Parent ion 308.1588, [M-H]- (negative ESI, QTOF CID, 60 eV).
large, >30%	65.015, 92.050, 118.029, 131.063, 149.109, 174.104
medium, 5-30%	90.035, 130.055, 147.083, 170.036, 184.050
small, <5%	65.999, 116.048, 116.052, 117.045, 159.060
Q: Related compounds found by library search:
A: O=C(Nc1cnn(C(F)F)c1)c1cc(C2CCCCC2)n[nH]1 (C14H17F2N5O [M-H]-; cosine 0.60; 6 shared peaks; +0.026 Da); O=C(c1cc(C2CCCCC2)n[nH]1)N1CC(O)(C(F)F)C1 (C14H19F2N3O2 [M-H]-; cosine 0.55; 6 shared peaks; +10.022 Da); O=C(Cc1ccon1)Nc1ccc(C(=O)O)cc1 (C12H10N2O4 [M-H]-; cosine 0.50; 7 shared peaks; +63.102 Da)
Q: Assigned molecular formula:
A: C16H21F2N3O
Q: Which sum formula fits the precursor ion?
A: C16H20F2N3O-
Q: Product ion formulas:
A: 174.104 C10H12N3-, 149.109 C9H13N2-, 118.029 C7H4NO-, 92.050 C6H6N-, 65.015 C3HN2-
Q: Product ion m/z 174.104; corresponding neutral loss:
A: C6H8F2O
Q: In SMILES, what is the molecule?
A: O=C(c1cc(C2CCCCC2)n[nH]1)N1CC2CC2(C(F)F)C1
Q: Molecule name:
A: 3-(3-cyclohexyl-1H-pyrazole-5-carbonyl)-1-(difluoromethyl)-3-azabicyclo[3.1.0]hexane
